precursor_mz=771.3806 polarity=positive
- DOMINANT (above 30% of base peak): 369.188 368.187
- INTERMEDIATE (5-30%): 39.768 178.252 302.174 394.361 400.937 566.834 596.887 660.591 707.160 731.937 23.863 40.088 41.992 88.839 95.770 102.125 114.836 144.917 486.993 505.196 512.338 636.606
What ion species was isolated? [2M+H]+. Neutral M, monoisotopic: 385.1865. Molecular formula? C20H26F3NO3. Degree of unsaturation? 7. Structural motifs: amide; alcohol; benzene ring; pyrrolidine; trifluoromethyl. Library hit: 1-[2-(4-hydroxyoxan-3-yl)pyrrolidin-1-yl]-3-[2-(trifluoromethyl)phenyl]butan-1-one. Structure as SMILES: N1(C(=O)CC(C)c2ccccc2C(F)(F)F)CCCC1C1COCCC1O. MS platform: Bruker timsTOF Pro 2. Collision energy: 60 eV. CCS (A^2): 249.1.
